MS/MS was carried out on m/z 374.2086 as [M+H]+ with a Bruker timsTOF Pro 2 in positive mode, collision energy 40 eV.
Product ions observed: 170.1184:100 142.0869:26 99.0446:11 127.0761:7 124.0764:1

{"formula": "C20H27N3O4", "groups": "ester, amide, lactam, tertiary amine, benzene ring, piperidine", "smiles": "CCOC(=O)C1CCCN(CC(=O)N2c3ccccc3NC(=O)C2(C)C)C1"}
